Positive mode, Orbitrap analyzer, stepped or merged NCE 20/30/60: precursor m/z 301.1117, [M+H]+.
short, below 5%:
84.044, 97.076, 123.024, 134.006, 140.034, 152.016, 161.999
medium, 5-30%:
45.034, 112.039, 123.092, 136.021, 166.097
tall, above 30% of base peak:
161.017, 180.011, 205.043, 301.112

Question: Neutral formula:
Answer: C15H16N4OS
Question: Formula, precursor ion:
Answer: C15H17N4OS+
Question: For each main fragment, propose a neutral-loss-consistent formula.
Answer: 205.043 C10H9N2OS+; 166.097 C8H12N3O+; 161.017 C8H5N2S+; 136.021 C7H6NS+; 123.092 C7H11N2+
Question: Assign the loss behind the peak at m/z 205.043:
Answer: C5H8N2
Question: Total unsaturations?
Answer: 10
Question: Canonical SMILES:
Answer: Cc1cc(C)n(CCNC(=O)c2nc3ccccc3s2)n1
